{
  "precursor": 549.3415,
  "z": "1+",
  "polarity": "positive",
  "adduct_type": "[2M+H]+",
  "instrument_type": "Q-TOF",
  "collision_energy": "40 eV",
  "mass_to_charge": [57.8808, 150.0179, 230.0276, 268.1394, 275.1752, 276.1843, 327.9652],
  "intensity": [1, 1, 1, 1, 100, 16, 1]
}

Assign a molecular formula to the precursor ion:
C32H45N4O4+
Neutral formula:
C16H22N2O2
How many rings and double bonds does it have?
7
Can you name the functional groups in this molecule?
amide; tertiary amine; benzene ring; piperazine; pyrrolidine
Q: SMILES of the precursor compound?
Cc1cccc(OCC(=O)N2CCN3CCCC3C2)c1
